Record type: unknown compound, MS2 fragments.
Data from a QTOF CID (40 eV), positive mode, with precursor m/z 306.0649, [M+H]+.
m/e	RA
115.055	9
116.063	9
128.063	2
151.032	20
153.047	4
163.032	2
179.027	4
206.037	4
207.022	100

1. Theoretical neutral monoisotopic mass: 305.0567
2. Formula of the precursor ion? C14H13ClN3O3+
3. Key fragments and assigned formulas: 207.022 C11H8ClO2+; 206.037 C11H9ClNO+; 151.032 C9H8Cl+; 116.063 C9H8+; 115.055 C9H7+
4. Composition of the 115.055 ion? C9H7+
5. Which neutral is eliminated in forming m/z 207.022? C3H5N3O
6. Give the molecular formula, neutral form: C14H12ClN3O3
7. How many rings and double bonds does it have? 10
8. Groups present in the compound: amide; benzene ring; furan; aryl chloride
9. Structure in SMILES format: Cc1cc2oc(C(=O)Nc3nonc3C)c(C)c2cc1Cl
